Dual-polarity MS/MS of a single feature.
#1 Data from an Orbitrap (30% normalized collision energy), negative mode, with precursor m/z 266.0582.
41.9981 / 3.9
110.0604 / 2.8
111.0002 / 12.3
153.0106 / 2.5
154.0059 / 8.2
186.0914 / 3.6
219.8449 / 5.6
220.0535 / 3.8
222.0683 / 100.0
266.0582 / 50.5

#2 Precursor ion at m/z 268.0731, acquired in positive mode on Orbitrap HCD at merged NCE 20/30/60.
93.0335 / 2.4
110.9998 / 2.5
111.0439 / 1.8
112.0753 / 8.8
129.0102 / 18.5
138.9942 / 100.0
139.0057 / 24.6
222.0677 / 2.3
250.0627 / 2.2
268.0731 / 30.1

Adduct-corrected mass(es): 267.0655 from 266.0582 as [M-H]-; 267.0658 from 268.0731 as [M+H]+.
Elemental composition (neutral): C13H14ClNO3
Annotated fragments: from the [M-H]- precursor, 222.0683 C12H13ClNO-, 220.0535 C12H11ClNO-, 154.0059 C7H5ClNO-, 111.0002 C6H4Cl-, 41.9981 CNO-
What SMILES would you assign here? O=C(O)C1CCN(C(=O)c2ccc(Cl)cc2)CC1
